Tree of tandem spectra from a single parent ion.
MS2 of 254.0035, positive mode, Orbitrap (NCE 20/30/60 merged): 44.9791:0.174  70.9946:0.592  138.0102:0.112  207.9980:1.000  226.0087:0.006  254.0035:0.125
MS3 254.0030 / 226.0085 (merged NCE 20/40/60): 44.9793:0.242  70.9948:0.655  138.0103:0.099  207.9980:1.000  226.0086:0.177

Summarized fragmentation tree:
C11H9ClNO2S+, minus CO gives C10H9ClNOS+
What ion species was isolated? [M+H]+
Neutral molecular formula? C11H8ClNO2S
Canonical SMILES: c1cccc(Cl)c1-c1nc(CC(=O)O)cs1
